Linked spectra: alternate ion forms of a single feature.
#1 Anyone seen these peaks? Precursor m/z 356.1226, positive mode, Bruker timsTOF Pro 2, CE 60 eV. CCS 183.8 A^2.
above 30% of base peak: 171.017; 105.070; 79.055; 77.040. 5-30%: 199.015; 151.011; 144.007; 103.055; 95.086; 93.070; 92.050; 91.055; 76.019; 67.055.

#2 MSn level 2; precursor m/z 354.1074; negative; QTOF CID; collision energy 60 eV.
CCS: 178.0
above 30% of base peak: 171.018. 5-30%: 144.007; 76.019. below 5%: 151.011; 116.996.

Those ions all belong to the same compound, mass 355.1153 from 356.1226 as [M+H]+, 355.1147 from 354.1074 as [M-H]-.
Question: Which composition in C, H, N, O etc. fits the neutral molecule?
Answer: C16H16F3N3O3
Question: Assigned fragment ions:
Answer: from the [M-H]- precursor, 171.018 C7H2F3N2-, 151.011 C7HF2N2-, 144.007 C6HF3N-, 76.019 C5H2N-
Question: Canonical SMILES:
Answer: c1(C(=O)NC2CC(O)C23CCOCC3)cnc(C(F)(F)F)c(C#N)c1
